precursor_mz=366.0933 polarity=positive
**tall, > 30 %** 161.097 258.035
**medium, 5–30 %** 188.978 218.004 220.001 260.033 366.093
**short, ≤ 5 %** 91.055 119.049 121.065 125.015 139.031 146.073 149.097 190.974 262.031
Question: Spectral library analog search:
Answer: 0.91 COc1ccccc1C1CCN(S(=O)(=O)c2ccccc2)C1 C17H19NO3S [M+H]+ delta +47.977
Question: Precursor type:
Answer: [M+H]+
Question: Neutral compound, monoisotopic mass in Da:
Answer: 365.0852
Question: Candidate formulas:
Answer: C18H20ClNO3S (+2.1 ppm), C17H20NO4PS (+2.6 ppm), C9H24N3O6PS2 (+4.4 ppm), C21H16FNO2S (-7.0 ppm), C15H22Cl2FN3S (-9.7 ppm); 122 CHNOPSFCl formulas within 10 ppm
Question: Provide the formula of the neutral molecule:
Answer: C18H20ClNO3S
Question: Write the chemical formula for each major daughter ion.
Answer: 258.035 C11H13ClNO2S+; 218.004 C8H9ClNO2S+; 188.978 C7H6ClO2S+; 161.097 C11H13O+; 125.015 C7H6Cl+
Question: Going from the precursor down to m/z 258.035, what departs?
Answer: C7H8O
Question: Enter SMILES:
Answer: COc1ccccc1C1CCN(S(=O)(=O)c2cc(Cl)ccc2C)C1
Question: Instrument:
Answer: Bruker timsTOF Pro 2
Question: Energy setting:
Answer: 20 eV
Question: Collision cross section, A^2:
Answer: 176.4
